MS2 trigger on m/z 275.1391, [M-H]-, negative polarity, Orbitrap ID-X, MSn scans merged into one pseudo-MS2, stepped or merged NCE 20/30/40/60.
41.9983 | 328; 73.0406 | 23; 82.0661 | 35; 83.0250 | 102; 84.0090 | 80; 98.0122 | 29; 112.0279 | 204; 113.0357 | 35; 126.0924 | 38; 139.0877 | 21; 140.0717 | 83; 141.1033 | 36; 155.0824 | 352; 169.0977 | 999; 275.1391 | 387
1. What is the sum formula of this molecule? C15H20N2O3
2. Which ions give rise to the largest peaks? 169.0977 C8H13N2O2-, 155.0824 C7H11N2O2-, 140.0717 C7H10NO2-, 126.0924 C7H12NO-, 112.0279 C4H4N2O2-, 84.0090 C3H2NO2-, 83.0250 C3H3N2O-, 41.9983 CNO-
3. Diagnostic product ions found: 41.9983 = cyanate
4. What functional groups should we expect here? lactam; phenol; benzene ring; piperazine
5. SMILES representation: C1(=O)NC(CC(C)C)C(=O)NC1Cc1ccc(O)cc1
6. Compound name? cyclo(L-Tyr-L-Leu)
